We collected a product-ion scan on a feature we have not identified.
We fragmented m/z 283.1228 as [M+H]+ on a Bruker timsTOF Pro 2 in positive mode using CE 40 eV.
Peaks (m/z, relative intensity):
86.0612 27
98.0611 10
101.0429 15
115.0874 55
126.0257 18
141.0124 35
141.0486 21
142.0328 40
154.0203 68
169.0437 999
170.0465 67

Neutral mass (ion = [M+H]+): 283.1228 - 1.0073 = 282.1155 Da.
24 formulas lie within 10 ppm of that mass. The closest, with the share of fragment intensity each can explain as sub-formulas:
C12H18N4O2S +1.7 ppm, 90%
C11H20ClFN2O3 +3.1 ppm, 89%
C10H20FN2O4P +3.7 ppm, 79%
The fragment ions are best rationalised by C12H18N4O2S (delta +1.7 ppm, RDBE 6).
Observed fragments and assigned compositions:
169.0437 C7H9N2OS+, loss of C5H10N2O
154.0203 C6H6N2OS+, loss of C6H13N2O
141.0124 C5H5N2OS+, loss of C7H14N2O
115.0874 C5H11N2O+, loss of C7H8N2OS
ID: CCc1nc(NC(=O)N2CC(C)(C(N)=O)C2)sc1C  FORMULA: C12H18N4O2S
